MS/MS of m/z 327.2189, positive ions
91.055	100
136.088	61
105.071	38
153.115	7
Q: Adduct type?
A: [M+H]+
Q: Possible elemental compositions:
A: C16H27FN4O2 (-0.6 ppm), C19H26N4O (+2.9 ppm), C19H34S2 (+4.4 ppm), C14H32FN2O3P (-5.6 ppm), C14H26F4N4 (+6.9 ppm); 19 CHNOPSFCl formulas within 10 ppm
Q: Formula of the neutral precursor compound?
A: C19H26N4O
Q: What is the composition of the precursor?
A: C19H27N4O+
Q: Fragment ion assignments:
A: 153.115 C7H13N4+; 136.088 C7H10N3+; 105.071 C8H9+; 91.055 C7H7+
Q: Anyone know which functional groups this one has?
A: amide; benzene ring
Q: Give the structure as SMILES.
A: Cc1nc2n(n1)CCCC2NC(=O)C(Cc1ccccc1)C(C)C
Q: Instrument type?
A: Bruker timsTOF Pro 2
Q: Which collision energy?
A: 40 eV
Q: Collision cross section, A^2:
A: 175.2
